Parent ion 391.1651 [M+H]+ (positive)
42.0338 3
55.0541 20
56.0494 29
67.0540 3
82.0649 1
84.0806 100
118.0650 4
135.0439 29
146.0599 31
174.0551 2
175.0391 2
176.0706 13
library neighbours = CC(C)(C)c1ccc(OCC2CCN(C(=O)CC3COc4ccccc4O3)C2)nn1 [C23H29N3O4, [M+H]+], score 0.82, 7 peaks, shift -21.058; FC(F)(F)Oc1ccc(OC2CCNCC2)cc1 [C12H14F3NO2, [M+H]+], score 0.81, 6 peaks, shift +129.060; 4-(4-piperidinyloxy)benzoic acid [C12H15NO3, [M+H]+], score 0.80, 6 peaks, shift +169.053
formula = C23H22N2O4
precursor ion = C23H23N2O4+
fragments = 146.0599 C9H8NO+, 84.0806 C5H10N+, 56.0494 C3H6N+
diagnostic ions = 135.0439 = methylenedioxybenzyl or methoxybenzoyl; 84.0806 = tetrahydropyridinium (piperidine type)
groups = amide, benzene ring, pyridine, piperidine
smiles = O=C(Cc1ccc2c(c1)OCO2)N1CCC(Oc2cccc3cccnc23)CC1
instrument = Orbitrap ID-X
collision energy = NCE 60
